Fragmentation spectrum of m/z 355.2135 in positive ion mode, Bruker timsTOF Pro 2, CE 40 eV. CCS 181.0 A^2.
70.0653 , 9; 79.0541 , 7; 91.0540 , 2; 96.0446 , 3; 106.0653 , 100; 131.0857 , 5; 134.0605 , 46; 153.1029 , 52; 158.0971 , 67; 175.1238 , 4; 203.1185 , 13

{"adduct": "[M+H]+", "formula": "C20H26N4O2", "fragments": "203.1185 C12H15N2O+; 158.0971 C11H12N+; 153.1029 C8H13N2O+; 134.0605 C8H8NO+; 131.0857 C10H11+; 106.0653 C7H8N+; 79.0541 C6H7+; 70.0653 C4H8N+", "diagnostic_ions": "91.0540 = benzyl/tropylium, 70.0653 = pyrrolinium (proline/pyrrolidine immonium)", "smiles": "CN(C)Cc1cc(OC2CCN(C(C(N)=O)c3ccccc3)C2)ccn1"}
